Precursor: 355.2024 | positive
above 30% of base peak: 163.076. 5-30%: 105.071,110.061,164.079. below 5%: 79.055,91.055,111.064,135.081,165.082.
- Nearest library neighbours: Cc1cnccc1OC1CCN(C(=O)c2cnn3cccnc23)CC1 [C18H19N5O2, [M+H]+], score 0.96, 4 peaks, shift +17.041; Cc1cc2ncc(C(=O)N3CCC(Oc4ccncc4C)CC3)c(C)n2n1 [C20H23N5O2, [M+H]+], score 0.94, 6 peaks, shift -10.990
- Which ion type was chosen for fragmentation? [M+H]+
- Neutral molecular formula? C21H26N2O3
- Annotation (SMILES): COc1c(C)cc(C(=O)N2CCC(Oc3ccncc3C)CC2)cc1C
- Instrument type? Bruker timsTOF Pro 2
- Energy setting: 40 eV
- Collision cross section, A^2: 202.0
